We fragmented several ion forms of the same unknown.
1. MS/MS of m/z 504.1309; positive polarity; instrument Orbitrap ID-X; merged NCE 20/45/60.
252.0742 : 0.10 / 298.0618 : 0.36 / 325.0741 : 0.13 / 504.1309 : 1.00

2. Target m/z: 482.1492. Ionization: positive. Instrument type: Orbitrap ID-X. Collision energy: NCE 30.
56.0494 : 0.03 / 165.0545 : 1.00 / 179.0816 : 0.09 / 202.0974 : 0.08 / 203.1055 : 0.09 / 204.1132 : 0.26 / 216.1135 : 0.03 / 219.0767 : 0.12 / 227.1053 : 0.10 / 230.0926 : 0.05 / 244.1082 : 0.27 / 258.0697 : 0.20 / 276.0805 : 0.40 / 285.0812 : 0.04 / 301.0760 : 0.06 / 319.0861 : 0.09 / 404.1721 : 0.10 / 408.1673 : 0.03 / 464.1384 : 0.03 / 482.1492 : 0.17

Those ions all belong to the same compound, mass 481.1417 from 504.1309 as [M+Na]+; 481.1419 from 482.1492 as [M+H]+.
formula	C23H23N5O5S
fragments	from the [M+Na]+ precursor, 298.0618 C13H13N3NaO2S+; 252.0742 C12H11N3NaO2+
smiles	COc1ccc(-c2nnc(SCC(=O)Nc3c(C)n(C)n(-c4ccccc4)c3=O)o2)cc1OC
